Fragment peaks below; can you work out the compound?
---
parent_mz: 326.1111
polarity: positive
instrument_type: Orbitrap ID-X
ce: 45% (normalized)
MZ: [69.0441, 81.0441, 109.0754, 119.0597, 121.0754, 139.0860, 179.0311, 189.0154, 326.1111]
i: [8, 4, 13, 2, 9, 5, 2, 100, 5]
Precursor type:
[M+H]+
Calculate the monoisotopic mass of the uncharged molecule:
325.1038
Determine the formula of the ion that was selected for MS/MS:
C15H15F3N3O2+
Determine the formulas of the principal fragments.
189.0154 C8H4F3O2+; 121.0754 C7H9N2+; 109.0754 C6H9N2+; 81.0441 C4H5N2+; 69.0441 C3H5N2+
Annotation, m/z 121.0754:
C7H9N2+
Loss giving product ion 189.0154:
C7H11N3
Top-ranked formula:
C15H14F3N3O2
Ring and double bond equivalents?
9
Can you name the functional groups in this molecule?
amide; benzene ring; imidazole; trifluoromethyl
Report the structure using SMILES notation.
O=C(c1cccc(OC(F)(F)F)c1)N1CC(Cn2ccnc2)C1
